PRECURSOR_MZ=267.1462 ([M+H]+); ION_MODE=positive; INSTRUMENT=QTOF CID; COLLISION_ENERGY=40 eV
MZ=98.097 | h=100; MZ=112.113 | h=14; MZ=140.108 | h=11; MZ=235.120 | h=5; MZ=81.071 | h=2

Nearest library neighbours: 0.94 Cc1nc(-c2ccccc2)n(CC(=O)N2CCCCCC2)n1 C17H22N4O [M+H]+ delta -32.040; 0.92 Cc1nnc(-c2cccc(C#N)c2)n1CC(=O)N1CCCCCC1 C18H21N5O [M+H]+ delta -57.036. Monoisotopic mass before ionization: 266.1379. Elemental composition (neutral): C12H18N4O3. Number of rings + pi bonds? 6. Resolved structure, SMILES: COC(=O)c1ncn(CC(=O)N2CCCCCC2)n1.
